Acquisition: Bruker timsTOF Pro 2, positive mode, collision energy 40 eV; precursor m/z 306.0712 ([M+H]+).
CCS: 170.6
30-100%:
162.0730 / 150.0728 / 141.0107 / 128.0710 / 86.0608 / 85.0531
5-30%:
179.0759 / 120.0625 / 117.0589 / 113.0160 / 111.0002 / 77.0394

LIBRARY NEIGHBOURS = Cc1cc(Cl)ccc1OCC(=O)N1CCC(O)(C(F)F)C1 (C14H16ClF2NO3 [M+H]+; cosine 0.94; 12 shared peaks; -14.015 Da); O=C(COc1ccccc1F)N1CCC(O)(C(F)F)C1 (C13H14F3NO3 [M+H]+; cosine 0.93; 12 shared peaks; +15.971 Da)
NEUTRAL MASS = 305.0630
CANDIDATE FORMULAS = C13H14ClF2NO3 (+2.9 ppm), C10H12FN3O7 (-6.6 ppm), C11H16NO7P (-8.2 ppm), C7H12F4N5O2P (-8.4 ppm); 56 CHNOPSFCl formulas within 10 ppm
FORMULA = C13H14ClF2NO3
PRECURSOR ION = C13H15ClF2NO3+
SMILES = O=C(COc1ccc(Cl)cc1)N1CCC(O)(C(F)F)C1
